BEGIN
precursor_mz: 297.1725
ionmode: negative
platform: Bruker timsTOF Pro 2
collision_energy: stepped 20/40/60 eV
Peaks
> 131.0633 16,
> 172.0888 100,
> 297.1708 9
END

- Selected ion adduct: [M-H]-
- What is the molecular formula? C17H22N4O
- SMILES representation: c1cccc(-n2cc(NC(=O)NC3(CC)CCC3)c(C)n2)c1
